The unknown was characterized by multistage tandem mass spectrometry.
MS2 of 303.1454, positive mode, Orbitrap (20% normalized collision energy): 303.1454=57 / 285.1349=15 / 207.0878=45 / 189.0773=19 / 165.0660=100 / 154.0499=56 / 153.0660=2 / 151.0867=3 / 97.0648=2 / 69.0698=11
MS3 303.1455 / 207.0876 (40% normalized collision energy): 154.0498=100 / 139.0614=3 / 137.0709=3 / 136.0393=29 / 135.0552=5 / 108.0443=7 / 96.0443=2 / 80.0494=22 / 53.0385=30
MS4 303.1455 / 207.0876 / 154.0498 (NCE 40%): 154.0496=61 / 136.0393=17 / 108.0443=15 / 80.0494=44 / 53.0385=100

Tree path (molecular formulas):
C15H19N4O3+, minus C6H8O gives C9H11N4O2+
1. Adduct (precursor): [M+H]+
2. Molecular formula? C15H18N4O3
3. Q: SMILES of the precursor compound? c1oc(C2CC2)nc1C(=O)NCc1noc(C2CCCC2)n1
4. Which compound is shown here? N-[(5-cyclopentyl-1,2,4-oxadiazol-3-yl)methyl]-2-cyclopropyl-1,3-oxazole-4-carboxamide
